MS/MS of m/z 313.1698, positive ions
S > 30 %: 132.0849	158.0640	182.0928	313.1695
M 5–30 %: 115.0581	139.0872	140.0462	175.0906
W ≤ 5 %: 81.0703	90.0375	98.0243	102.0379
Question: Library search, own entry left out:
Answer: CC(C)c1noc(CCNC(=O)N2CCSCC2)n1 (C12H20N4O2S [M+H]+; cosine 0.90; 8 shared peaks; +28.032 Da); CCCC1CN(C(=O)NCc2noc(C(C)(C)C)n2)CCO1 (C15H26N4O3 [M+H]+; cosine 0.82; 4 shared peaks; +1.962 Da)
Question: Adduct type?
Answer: [M+H]+
Question: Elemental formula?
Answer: C14H24N4O2S
Question: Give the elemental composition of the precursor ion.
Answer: C14H25N4O2S+
Question: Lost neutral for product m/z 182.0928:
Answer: C6H13NS
Question: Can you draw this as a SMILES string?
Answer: CC1CN(C(=O)NCCc2nc(C(C)C)no2)CC(C)S1
Question: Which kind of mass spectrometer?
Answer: Bruker timsTOF Pro 2
Question: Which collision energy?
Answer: 20 eV
Question: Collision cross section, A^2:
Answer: 175.1
